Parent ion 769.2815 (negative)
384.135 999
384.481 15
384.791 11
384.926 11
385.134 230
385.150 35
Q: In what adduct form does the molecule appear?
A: [2M-H]-
Q: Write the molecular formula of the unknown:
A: C23H19N3O3
Q: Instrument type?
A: Bruker timsTOF Pro 2
Q: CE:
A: 20 eV
Q: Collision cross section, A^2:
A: 276.0
